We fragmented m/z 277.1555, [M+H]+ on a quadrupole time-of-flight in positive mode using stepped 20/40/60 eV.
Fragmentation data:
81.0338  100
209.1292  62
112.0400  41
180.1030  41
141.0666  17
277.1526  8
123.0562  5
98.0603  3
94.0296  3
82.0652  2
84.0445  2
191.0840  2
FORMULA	C15H20N2O3
SMILES	O=C(NC1CCCC1)C1CC(=O)N(Cc2ccco2)C1
